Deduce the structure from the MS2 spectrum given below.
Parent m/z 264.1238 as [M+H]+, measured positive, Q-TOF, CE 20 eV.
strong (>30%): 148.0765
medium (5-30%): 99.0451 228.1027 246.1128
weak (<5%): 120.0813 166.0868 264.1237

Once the [M+H]+ adduct is accounted for, M = 264.1238 - 1.0073 = 263.1165 Da.
Candidate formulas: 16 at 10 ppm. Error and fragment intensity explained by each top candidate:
C14H17NO4 +2.9 ppm, 88%
C8H18N5O3P +6.8 ppm, 88%
C14H18ClN3 -9.1 ppm, 79%
Rather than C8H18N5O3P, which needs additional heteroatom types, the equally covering C14H17NO4 is selected (+2.9 ppm, RDBE 7).
Formulas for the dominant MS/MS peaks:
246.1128 C14H16NO3+, loss of water (H2O)
228.1027 C14H14NO2+, loss of two waters (H4O2)
166.0868 C9H12NO2+, loss of C5H6O2
148.0765 C9H10NO+, loss of C5H8O3
99.0451 C5H7O2+, loss of C9H11NO2
Substructure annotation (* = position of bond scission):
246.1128 *C(=O)CCc1cccc(NC(=O)C2CCOC2)c1
166.0868 *Nc1cccc(CCC(=O)O)c1
99.0451 *C(=O)C1CCOC1
Pretty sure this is O=C(O)CCc1cccc(NC(=O)C2CCOC2)c1 - formula checks out as C14H17NO4.
